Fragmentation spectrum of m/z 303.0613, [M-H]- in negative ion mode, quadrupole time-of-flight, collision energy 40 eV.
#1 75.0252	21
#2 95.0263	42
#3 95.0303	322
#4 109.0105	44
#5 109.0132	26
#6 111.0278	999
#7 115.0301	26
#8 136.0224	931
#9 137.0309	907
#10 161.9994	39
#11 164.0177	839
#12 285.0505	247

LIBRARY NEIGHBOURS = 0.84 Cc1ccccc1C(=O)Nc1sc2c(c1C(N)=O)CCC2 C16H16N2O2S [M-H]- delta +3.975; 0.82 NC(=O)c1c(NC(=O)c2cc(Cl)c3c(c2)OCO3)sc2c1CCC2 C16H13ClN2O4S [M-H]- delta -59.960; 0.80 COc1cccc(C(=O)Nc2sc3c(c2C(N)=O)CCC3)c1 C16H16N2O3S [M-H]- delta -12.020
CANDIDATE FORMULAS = C15H13FN2O2S (+1.3 ppm), C8H17ClN2O8 (+4.1 ppm), C13H17ClO6 (-9.2 ppm); 64 CHNOPSFCl formulas within 10 ppm
FORMULA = C15H13FN2O2S
FRAGMENTS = 285.0505 C15H10FN2OS-, 164.0177 C8H6NOS-, 137.0309 C7H7NS-, 136.0224 C7H6NS-, 95.0303 C6H4F-
SMILES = NC(=O)c1c(NC(=O)c2ccccc2F)sc2c1CCC2
NAME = 2-(2-fluorobenzamido)-4H,5H,6H-cyclopenta[b]thiophene-3-carboxamide
